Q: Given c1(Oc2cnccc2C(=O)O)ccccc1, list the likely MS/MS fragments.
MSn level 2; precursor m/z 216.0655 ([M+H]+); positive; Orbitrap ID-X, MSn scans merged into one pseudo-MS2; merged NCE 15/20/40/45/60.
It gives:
51.0228 3
77.0383 4 C6H5+
78.0336 20 C5H4N+
79.0414 19 C5H5N+
94.0286 11 C5H4NO+
95.0489 5 C6H7O+
96.0442 2 C5H6NO+
115.0541 34
122.0235 9 C6H4NO2+
140.0341 28 C6H6NO3+
141.0572 2 C10H7N+
142.0650 10 C10H8N+
170.0600 13 C11H8NO+
172.0757 14 C11H10NO+
198.0549 93 C12H8NO2+
216.0656 100 C12H10NO3+
